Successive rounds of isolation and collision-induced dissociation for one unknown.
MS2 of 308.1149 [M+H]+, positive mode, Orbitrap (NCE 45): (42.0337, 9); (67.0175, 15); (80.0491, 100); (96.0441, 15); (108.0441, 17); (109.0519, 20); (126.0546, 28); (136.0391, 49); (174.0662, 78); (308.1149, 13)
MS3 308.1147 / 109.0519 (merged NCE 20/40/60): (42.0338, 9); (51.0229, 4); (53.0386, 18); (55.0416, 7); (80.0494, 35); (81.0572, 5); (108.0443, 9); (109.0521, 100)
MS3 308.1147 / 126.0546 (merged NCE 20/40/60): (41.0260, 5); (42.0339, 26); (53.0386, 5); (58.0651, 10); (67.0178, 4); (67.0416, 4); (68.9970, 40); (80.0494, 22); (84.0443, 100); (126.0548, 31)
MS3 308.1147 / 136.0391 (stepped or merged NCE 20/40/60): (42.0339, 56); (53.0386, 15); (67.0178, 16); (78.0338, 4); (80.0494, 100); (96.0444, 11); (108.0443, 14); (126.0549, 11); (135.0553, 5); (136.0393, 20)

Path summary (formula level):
C16H14N5O2+, minus C10H7N4O gives C6H7NO+
State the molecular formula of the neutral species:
C16H13N5O2
Any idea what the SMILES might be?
Cn1nc2ccccc2c1-c1noc(-c2ccn(C)c(=O)c2)n1
